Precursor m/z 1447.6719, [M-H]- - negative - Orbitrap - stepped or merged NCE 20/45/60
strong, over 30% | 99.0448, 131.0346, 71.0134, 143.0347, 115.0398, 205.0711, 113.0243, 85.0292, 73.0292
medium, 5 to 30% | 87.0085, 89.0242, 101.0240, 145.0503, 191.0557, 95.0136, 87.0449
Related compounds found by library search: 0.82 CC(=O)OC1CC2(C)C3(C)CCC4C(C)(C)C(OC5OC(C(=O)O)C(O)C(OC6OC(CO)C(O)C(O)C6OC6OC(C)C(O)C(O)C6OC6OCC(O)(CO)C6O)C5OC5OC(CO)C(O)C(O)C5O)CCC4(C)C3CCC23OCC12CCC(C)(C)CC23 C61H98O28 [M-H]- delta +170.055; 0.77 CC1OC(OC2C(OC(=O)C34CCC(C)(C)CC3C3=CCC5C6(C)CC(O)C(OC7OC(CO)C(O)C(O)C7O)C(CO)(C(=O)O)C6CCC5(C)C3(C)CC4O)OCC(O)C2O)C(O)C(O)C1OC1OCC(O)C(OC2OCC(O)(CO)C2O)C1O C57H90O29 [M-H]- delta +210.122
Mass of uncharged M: 1448.6824
Elemental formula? C69H108O32
What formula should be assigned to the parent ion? C69H107O32-
Assign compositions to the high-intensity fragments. 131.0346 C5H7O4-; 99.0448 C5H7O2-; 71.0134 C3H3O2-
Biosynthetic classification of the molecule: Terpenoids / Triterpenoids
Substructures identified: carboxylic acid, ester, alcohol, glycoside
Annotation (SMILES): CC=C(C)C(=O)OC1C(OC(=O)C(C)=CC)C23C(O)CC4(C)C5(C)CCC6C(C)(C)C(OC7OC(C(=O)O)C(O)C(OC8OC(CO)C(O)C(O)C8OC8OC(C)C(O)C(O)C8OC8OCC(O)C(O)C8O)C7OC7OC(CO)C(O)C(O)C7O)CCC6(C)C5CCC4(OC2O)C3CC1(C)C
From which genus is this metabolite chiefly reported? Maesa
